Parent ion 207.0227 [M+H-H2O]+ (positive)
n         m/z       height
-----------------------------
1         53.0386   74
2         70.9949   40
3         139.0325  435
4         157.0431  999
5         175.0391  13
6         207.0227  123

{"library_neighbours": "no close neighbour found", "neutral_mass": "224.0256", "candidate_formulas": "C9H8N2O3S (+1.9 ppm), C8H10ClFO4 (+3.7 ppm), C7H10FO5P (+4.5 ppm), C12H4F4 (+4.8 ppm); 9 CHNOPSFCl formulas within 5 ppm", "formula": "C9H8N2O3S", "fragments": "139.0325 C6H7N2S+", "smiles": "Cc1sc2ncc(C(=O)O)c(=O)n2c1C", "instrument": "Orbitrap ID-X", "collision_energy": "NCE 30%"}
